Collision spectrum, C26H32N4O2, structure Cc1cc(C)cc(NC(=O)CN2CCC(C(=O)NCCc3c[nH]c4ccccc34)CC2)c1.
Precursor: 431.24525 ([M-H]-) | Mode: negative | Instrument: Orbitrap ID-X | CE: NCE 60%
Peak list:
M/Z: 41.99800, 120.08115, 121.04011, 139.08685, 142.06543, 159.09203, 167.08165, 177.10255, 252.12604, 270.15964, 282.15994, 288.17059
norm. int.: 21, 97, 6, 100, 6, 7, 15, 11, 6, 18, 18, 22
annotation: CNO-, C8H10N-, -, C7H11N2O-, C10H8N-, C10H11N2-, C8H11N2O2-, C10H13N2O-, C16H16N2O-, C16H20N3O-, C17H20N3O-, C16H22N3O2-
